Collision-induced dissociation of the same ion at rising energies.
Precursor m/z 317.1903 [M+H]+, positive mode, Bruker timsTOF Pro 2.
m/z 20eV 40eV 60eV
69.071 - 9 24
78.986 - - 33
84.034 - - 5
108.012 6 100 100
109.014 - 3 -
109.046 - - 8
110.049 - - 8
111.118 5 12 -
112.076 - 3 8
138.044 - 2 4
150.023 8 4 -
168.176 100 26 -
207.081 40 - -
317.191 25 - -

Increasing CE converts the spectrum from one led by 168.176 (C11H22N+) to one led by 108.012 (C2H6NO2S+).
fragments	168.176 C11H22N+; 111.118 C8H15+; 108.012 C2H6NO2S+; 78.986 CH3O2S+; 69.071 C5H9+
formula	C15H28N2O3S
smiles	C1(N(C(=O)CCNS(C)(=O)=O)C2CCC(CC)CC2)CC1
